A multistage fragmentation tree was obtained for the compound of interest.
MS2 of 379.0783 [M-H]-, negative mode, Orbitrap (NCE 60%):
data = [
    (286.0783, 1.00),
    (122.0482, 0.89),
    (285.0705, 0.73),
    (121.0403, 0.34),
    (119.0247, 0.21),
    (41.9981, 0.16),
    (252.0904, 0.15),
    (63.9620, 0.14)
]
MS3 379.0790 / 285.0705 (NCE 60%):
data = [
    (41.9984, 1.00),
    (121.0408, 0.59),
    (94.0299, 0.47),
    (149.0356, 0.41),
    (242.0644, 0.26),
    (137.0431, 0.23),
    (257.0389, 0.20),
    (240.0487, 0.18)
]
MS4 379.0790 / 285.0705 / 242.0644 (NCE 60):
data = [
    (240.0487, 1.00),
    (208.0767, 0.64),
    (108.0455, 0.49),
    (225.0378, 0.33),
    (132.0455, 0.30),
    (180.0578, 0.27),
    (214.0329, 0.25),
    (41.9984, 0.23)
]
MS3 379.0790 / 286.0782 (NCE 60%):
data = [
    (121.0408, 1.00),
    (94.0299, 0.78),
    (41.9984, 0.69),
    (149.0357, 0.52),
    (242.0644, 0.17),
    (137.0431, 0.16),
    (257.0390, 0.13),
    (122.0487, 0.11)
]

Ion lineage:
C17H19N2O4S2-, minus C2H6O2S gives C15H13N2O2S-, minus CHNO gives C14H12NOS-
C17H19N2O4S2-, minus C2H5O2S gives C15H14N2O2S-
1. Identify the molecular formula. C17H20N2O4S2
2. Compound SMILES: c1(NC(=O)c2csc3c2CCCC3)ccc(OC)c(NS(C)(=O)=O)c1
